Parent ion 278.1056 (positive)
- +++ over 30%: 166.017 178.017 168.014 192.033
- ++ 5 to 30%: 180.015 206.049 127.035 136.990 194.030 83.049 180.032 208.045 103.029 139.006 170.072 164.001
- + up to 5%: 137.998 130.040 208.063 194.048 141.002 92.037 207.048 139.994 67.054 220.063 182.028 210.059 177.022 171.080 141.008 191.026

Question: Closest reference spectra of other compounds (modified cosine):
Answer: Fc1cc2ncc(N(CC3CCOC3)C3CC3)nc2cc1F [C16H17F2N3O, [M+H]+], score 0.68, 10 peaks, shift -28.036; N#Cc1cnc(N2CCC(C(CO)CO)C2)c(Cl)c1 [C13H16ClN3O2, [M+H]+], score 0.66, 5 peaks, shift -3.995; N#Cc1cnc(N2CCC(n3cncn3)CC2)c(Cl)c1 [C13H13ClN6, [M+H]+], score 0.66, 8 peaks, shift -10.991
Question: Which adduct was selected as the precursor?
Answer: [M+H]+
Question: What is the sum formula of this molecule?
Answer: C14H16ClN3O
Question: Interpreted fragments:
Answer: 206.049 C10H9ClN3+; 192.033 C9H7ClN3+; 178.017 C8H5ClN3+; 166.017 C7H5ClN3+; 136.990 C6H2ClN2+
Question: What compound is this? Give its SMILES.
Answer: N#Cc1cnc(N(CC2CCOC2)C2CC2)c(Cl)c1
Question: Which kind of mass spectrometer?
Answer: Bruker timsTOF Pro 2
Question: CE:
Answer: 40 eV
Question: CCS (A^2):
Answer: 160.3
